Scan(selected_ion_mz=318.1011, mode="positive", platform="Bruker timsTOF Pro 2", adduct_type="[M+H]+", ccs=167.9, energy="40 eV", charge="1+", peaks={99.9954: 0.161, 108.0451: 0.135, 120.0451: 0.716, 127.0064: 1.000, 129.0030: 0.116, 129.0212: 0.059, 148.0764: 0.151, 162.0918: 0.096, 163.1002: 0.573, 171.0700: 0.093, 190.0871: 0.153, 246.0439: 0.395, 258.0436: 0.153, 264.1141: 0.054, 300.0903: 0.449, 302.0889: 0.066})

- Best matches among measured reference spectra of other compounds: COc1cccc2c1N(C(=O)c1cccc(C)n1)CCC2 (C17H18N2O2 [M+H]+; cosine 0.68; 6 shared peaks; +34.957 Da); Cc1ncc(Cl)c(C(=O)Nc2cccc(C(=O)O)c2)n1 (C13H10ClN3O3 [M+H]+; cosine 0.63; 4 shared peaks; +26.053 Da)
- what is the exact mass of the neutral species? 317.0931
- Formula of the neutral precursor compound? C16H16ClN3O2
- Structural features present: amide, benzene ring, pyrimidine, aryl chloride
- Assigned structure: Cc1ncc(Cl)c(C(=O)N2CC(C)(C)Oc3ccccc32)n1
